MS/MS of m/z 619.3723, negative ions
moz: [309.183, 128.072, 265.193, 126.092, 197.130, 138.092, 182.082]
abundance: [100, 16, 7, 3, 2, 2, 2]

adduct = [2M-H]-
formula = C16H26N2O4
smiles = O=C(O)C1CCCN(C(=O)CCNC(=O)C2CCCCC2)C1
instrument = Bruker timsTOF Pro 2
collision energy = stepped 20/40/60 eV
ccs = 249.1
